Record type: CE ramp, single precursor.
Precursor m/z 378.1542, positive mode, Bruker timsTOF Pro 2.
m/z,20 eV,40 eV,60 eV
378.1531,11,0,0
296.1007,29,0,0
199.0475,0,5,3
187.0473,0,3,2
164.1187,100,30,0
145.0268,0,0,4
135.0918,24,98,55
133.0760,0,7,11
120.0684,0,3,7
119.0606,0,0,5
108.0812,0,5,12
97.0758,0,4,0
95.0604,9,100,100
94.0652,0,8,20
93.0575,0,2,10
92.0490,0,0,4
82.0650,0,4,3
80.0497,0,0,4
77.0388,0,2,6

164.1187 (C9H14N3+) rules the low-energy spectrum, and 95.0604 (C5H7N2+) rules the high-energy one.
{"adduct": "[M+H]+", "formula": "C18H18F3N5O", "smiles": "Cn1cc(C2CCCN2Cc2nc(-c3cccc(C(F)(F)F)c3)no2)cn1"}
